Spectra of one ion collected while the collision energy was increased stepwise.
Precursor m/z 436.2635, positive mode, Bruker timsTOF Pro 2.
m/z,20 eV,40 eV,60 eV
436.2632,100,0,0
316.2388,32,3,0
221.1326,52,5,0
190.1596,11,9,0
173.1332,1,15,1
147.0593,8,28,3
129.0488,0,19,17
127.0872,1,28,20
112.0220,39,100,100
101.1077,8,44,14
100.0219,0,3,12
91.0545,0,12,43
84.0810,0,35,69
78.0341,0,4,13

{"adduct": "[M+H]+", "fragments": "316.2388 C19H30N3O+, 190.1596 C13H20N+, 173.1332 C13H17+, 147.0593 C5H11N2OS+, 127.0872 C6H11N2O+, 101.1077 C5H13N2+, 100.0219 C4H6NS+, 91.0545 C7H7+", "formula": "C23H37N3O3S", "smiles": "CC(C)(C)S(=O)(=O)N1CCC(NC(=O)NCC2(c3ccccc3)CCCCC2)CC1", "name": "3-[1-(2-methylpropane-2-sulfonyl)piperidin-4-yl]-1-[(1-phenylcyclohexyl)methyl]urea"}
